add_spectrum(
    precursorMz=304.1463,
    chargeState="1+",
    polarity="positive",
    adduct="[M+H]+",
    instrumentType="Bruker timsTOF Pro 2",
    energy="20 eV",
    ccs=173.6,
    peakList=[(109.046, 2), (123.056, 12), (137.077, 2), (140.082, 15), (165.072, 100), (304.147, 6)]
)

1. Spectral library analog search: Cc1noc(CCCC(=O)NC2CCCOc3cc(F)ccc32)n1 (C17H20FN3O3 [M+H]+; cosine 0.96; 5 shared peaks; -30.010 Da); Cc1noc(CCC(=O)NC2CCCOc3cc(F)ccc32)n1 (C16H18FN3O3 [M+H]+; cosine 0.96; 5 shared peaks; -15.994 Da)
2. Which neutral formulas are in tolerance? C13H19F2N3O3 (-1.4 ppm), C16H18FN3O2 (+2.4 ppm), C8H22FN5O4S (+4.5 ppm), C10H20F3N3O4 (-5.2 ppm), C11H18F5N3O (+6.7 ppm); 27 CHNOPSFCl formulas within 10 ppm
3. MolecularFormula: C16H18FN3O2
4. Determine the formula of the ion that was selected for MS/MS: C16H19FN3O2+
5. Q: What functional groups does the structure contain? amide, benzene ring, pyrazole, aryl fluoride
6. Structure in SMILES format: O=C(CCn1cccn1)NC1CCCOc2cc(F)ccc21
7. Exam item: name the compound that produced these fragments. N-(8-fluoro-2,3,4,5-tetrahydro-1-benzoxepin-5-yl)-3-(1H-pyrazol-1-yl)propanamide
